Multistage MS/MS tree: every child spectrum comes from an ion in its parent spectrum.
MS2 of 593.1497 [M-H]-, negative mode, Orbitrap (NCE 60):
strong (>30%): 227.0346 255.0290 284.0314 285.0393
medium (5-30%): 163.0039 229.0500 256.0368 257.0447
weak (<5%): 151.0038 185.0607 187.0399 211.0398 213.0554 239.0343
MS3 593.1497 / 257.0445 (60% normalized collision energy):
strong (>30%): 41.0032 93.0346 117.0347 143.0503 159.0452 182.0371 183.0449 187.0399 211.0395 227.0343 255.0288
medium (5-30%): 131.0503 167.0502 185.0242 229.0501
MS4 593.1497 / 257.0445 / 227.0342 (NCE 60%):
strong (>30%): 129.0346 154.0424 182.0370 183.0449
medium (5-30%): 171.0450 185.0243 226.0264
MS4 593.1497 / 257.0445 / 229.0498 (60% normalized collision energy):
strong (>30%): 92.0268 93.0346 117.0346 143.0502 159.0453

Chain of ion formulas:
C27H29O15-, minus C13H20O10 gives C14H9O5-, minus CH2O gives C13H7O4-
C27H29O15-, minus C13H20O10 gives C14H9O5-, minus CO gives C13H9O4-
{"formula": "C27H30O15", "class": "Flavonoids / Flavonoid glycosides", "np_class": "Shikimates and Phenylpropanoids; Flavonoids", "smiles": "CC1OC(OC2C(O)C(CO)OC(Oc3c(-c4ccc(O)cc4)oc4cc(O)cc(O)c4c3=O)C2O)C(O)C(O)C1O", "name": "3''-O-L-Rhamnopyranosylastragalin"}
